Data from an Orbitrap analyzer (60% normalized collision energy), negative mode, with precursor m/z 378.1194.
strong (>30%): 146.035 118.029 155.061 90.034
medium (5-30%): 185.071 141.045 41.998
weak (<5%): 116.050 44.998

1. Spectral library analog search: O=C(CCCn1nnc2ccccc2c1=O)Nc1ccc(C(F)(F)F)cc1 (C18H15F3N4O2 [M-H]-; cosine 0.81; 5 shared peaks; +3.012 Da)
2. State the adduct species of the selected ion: [M+HCOO]-
3. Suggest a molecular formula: C18H15N5O2
4. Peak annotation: 185.071 C11H9N2O-; 155.061 C10H7N2-; 146.035 C7H4N3O-; 141.045 C9H5N2-; 116.050 C8H6N-; 41.998 CNO-
5. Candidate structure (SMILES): O=C(NCCn1nnc2ccccc2c1=O)c1c[nH]c2ccccc12
